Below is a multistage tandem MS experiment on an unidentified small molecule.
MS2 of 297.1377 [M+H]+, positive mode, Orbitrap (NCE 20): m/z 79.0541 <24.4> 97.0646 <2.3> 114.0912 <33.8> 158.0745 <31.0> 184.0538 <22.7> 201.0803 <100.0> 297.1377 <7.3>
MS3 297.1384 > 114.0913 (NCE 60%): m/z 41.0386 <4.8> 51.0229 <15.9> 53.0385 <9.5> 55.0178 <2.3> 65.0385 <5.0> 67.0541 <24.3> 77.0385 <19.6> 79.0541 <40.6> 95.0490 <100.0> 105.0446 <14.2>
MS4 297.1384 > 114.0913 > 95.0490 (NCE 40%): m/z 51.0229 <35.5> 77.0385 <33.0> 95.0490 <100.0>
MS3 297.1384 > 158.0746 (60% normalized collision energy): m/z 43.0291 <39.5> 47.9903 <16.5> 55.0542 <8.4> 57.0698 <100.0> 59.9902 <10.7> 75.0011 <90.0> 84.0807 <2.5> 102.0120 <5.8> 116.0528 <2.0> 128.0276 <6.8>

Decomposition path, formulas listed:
C13H21N4O2S+ -(C7H9N3OS)-> C6H12NO+ -(H5N)-> C6H7O+
C13H21N4O2S+ -(C7H9NO2)-> C6H12N3S+
Question: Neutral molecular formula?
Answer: C13H20N4O2S
Question: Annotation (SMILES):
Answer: CC(C)(C)c1nsc(NC(=O)NC2C=CC(CO)C2)n1
